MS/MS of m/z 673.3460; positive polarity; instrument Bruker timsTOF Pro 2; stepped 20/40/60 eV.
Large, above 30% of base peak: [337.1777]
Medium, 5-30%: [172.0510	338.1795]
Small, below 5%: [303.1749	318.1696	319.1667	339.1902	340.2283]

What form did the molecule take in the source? [2M+H]+. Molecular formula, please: C18H20N6O. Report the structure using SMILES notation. Cn1nccc1C1CCCN(C(=O)c2cccc(-c3ncn[nH]3)c2)C1. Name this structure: 3-(1-methyl-1H-pyrazol-5-yl)-1-[3-(1H-1,2,4-triazol-5-yl)benzoyl]piperidine.
